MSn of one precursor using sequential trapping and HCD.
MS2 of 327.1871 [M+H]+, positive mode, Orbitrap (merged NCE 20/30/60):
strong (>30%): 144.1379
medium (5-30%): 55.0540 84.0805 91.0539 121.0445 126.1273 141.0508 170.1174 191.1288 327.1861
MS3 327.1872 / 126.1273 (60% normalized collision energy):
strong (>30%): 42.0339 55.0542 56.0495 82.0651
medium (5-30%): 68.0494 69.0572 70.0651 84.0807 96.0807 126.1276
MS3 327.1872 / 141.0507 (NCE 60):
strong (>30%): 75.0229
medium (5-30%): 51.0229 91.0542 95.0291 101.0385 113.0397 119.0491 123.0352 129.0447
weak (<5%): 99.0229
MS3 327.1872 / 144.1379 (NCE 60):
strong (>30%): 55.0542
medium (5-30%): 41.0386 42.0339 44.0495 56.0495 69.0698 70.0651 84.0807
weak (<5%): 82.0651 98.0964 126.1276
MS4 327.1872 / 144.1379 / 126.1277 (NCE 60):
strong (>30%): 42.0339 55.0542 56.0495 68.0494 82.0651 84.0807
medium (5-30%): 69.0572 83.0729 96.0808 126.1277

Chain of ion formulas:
C17H25F2N2O2+, minus C9H9F2NO2 gives C8H16N+
C17H25F2N2O2+, minus C9H18N2O2 gives C8H7F2+
C17H25F2N2O2+, minus C9H7F2NO gives C8H18NO+, minus H2O gives C8H16N+
Chemical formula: C17H24F2N2O2
Resolved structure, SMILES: CCC1(CO)CCN(C(=O)NC(C)c2ccc(F)cc2F)CC1
